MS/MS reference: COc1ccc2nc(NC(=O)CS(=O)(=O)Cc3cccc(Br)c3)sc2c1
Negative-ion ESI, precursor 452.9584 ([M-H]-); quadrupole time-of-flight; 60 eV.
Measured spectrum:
high	78.919, 164.002, 164.006
mid	63.962, 103.956, 117.046, 162.998, 179.029, 179.031
Collision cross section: 197.9
